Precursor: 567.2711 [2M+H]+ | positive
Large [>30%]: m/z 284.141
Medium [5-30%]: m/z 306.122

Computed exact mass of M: 283.1321. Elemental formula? C16H17N3O2. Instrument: Bruker timsTOF Pro 2. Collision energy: 20 eV. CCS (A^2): 232.8.
